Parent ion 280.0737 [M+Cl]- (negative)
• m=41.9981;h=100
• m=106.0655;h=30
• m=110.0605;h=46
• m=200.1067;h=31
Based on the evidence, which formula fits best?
C14H15NO3
Can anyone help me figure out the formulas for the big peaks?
200.1067 C13H14NO-; 110.0605 C6H8NO-; 41.9981 CNO-
Fingerprint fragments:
41.9981 = cyanate
Sum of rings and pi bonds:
8
Structure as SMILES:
Cc1ccc(NC(=O)C2CC=CC2)cc1C(=O)O
MS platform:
Orbitrap ID-X
Which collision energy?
NCE 60
